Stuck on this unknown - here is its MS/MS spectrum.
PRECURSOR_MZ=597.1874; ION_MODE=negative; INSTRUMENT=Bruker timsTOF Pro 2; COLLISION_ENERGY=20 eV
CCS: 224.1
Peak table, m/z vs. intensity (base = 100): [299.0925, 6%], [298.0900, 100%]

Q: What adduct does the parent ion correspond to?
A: [2M-H]-
Q: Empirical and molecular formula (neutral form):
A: C14H15F2NO4
Q: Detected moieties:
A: carboxylic acid; amide; benzene ring; morpholine; aryl fluoride
Q: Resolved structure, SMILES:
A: OC(=O)CC1CN(C(=O)c2cc(F)c(C)cc2F)CCO1
Q: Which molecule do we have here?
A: 2-[4-(2,5-difluoro-4-methylbenzoyl)morpholin-2-yl]acetic acid
